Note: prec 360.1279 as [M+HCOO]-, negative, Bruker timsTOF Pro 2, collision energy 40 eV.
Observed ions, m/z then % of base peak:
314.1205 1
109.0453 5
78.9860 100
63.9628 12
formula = C15H22FNO3S
smiles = CC(C)C(Cc1ccc(F)cc1)NC(=O)CCS(C)(=O)=O
